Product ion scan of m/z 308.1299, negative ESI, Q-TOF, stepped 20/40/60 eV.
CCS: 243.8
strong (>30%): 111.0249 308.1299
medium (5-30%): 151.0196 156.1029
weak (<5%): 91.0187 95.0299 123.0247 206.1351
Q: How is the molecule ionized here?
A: [M-H]-
Q: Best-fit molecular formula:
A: C16H20FNO4
Q: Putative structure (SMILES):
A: O=C(O)CCC1CCCN(C(=O)COc2ccc(F)cc2)C1
Q: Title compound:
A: 3-{1-[2-(4-fluorophenoxy)acetyl]piperidin-3-yl}propanoic acid
